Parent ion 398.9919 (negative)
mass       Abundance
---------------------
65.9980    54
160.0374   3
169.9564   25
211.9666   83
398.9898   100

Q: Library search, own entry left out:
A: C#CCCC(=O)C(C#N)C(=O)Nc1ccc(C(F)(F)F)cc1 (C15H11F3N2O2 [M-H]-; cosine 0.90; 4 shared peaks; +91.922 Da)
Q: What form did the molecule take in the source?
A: [M-H]-
Q: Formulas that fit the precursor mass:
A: C17H9Cl2F3N2O2 (-0.4 ppm), C12H7Cl2FN8O3 (-2.6 ppm), C17H14ClFO4S2 (-3.6 ppm), C8H16ClF2N4O4PS2 (-3.9 ppm); 125 CHNOPSFCl formulas within 5 ppm
Q: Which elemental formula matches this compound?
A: C17H9Cl2F3N2O2
Q: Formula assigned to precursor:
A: C17H8Cl2F3N2O2-
Q: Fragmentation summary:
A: 211.9666 C9H4Cl2NO-, 65.9980 C3NO-
Q: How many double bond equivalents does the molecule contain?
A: 12
Q: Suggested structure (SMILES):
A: N#CC(C(=O)Nc1ccc(C(F)(F)F)cc1)=C(O)c1cc(Cl)cc(Cl)c1
Q: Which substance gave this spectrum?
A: TPC2-A1-N
Q: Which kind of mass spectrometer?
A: Orbitrap ID-X
Q: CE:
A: stepped or merged NCE 20/45/60
